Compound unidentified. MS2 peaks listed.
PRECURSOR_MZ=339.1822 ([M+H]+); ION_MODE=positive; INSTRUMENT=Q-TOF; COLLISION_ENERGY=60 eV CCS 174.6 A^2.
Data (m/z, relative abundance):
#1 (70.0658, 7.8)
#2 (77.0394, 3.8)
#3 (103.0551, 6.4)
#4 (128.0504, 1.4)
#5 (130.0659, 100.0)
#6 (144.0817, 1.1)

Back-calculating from [M+H]+, 339.1822 - 1.0073 yields a neutral mass of 338.1749 Da.
Mass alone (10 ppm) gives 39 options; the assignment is C19H22N4O2, error +1.9 ppm, RDBE 11.
Key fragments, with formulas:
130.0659 C9H8N+, loss of C10H15N3O2; indolylmethyl (quinolinium)
77.0394 C6H5+, loss of C13H18N4O2; phenyl
70.0658 C4H8N+, loss of C15H15N3O2; pyrrolinium (proline/pyrrolidine immonium)
Here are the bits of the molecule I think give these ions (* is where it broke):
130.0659 *Cc1c[nH]c2ccccc12
70.0658 *C1CCCN1*
The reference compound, CCc1nc(C2CCCN2C(=O)CCc2c[nH]c3ccccc23)no1, has the formula C19H22N4O2.
